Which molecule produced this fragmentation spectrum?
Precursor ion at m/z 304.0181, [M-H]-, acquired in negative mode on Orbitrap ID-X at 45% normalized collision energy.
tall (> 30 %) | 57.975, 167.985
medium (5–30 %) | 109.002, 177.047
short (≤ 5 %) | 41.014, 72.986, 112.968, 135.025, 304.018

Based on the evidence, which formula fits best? C11H7F4N3OS
Moieties: amide; benzene ring; trifluoromethyl; aryl fluoride
Structure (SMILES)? O=C(Cc1ccc(F)cc1)Nc1nnc(C(F)(F)F)s1
